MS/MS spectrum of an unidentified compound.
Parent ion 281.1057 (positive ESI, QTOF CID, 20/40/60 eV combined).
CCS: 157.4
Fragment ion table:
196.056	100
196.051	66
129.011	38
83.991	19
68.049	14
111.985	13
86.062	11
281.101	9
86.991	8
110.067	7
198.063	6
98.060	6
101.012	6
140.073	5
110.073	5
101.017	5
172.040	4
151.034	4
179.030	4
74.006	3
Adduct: [M+H]+. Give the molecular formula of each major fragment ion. 98.060 C5H8NO+; 86.062 C4H8NO+; 68.049 C4H6N+. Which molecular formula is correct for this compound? C12H16N4O2S. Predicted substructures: amide, lactam. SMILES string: O=C(CCN1CCCC1=O)Nc1nc(C2CC2)ns1.
